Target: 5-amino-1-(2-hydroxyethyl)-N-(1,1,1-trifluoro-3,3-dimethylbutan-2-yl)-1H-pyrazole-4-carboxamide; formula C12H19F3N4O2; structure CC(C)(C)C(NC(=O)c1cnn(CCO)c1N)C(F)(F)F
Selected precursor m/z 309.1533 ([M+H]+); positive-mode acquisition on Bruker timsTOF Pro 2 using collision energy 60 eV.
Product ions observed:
S (> 30 %) at m/z 110.035 [C4H4N3O+].
M (5–30 %) at m/z 84.056 [C3H6N3+]; 109.051 [C4H5N4+]; 136.051 [C6H6N3O+]; 154.061 [C6H8N3O2+].
W (≤ 5 %) at m/z 67.029 [C3H3N2+]; 68.013; 93.993; 96.056 [C4H6N3+]; 127.074.
